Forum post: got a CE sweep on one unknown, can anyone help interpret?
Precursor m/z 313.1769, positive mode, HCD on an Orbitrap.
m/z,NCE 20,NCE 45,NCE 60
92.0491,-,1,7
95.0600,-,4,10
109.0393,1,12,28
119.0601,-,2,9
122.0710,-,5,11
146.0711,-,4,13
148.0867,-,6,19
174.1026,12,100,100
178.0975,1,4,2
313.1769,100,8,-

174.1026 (C10H12N3+) becomes the base peak at high energy, while 313.1769 (C16H21N6O+) holds that role at low energy.
Q: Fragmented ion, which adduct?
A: [M+H]+
Q: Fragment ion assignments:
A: 174.1026 C10H12N3+; 148.0867 C8H10N3+; 146.0711 C8H8N3+; 122.0710 C6H8N3+; 109.0393 C5H5N2O+
Q: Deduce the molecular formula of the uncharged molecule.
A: C16H20N6O
Q: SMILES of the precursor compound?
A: n1nc(N2CC(N(C)C(=O)c3ccnn3C)C2)cc2c1CCC2
Q: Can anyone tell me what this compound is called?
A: N-(1-{5H,6H,7H-cyclopenta[c]pyridazin-3-yl}azetidin-3-yl)-N,1-dimethyl-1H-pyrazole-5-carboxamide
